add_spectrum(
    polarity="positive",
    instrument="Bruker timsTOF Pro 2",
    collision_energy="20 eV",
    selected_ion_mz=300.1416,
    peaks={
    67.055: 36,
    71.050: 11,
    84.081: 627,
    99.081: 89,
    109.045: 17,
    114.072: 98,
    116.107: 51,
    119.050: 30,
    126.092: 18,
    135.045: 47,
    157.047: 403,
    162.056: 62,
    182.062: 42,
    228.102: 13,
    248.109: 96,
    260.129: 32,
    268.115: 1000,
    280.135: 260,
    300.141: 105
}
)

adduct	[M+H]+
neutral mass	299.1333
precursor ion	C15H20F2NO3+
fragments	280.135 C15H19FNO3+, 268.115 C14H16F2NO2+, 248.109 C14H15FNO2+, 157.047 C8H7F2O+, 84.081 C5H10N+
neutral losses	FH (hydrogen fluoride) to 280.135, CH4O (methanol) to 268.115
formula	C15H19F2NO3
rdbe	6
groups	amide, methoxy, benzene ring
smiles	COCC1CCC1NC(=O)Cc1ccccc1OC(F)F
